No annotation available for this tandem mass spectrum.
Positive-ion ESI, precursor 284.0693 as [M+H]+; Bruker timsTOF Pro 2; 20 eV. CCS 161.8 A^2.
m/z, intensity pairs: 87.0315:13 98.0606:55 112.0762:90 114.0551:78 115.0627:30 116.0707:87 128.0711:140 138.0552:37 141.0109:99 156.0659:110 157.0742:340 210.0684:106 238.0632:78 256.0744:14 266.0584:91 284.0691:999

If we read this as [M+H]+, the neutral should be 284.0693 - 1.0073 = 283.0620 Da.
Note: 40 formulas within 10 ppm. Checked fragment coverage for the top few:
C9H15FNO6P -0.3 ppm, 100%
C8H11F2N3O6 +1.5 ppm, 100%
C13H14ClNO4 +3.1 ppm, 100%
C12H14NO5P +3.8 ppm, 100%
C7H15ClN5O3P +6.8 ppm, 100%
The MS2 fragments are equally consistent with C13H14ClNO4 and with C8H11F2N3O6; C13H14ClNO4 is the formula (+3.1 ppm, RDBE 7).
Subformula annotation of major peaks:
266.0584 C13H13ClNO3+, loss of water (H2O)
210.0684 C11H13ClNO+, loss of C2H2O3
157.0742 C7H11NO3+, loss of C6H4ClO
156.0659 C7H10NO3+, loss of C6H5ClO
141.0109 C7H6ClO+, loss of C6H9NO3
128.0711 C6H10NO2+, loss of C7H5ClO2
112.0762 C6H10NO+, loss of C7H5ClO3
These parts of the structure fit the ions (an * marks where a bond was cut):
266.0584 *C(=O)C1CCN(C(=O)COc2ccccc2Cl)C1
157.0742 *CC(=O)N1CCC(C(=O)O)C1
156.0659 *CC(=O)N1CCC(C(=O)O)C1
141.0109 *COc1ccccc1Cl
Formula C13H14ClNO4 - structure O=C(O)C1CCN(C(=O)COc2ccccc2Cl)C1.
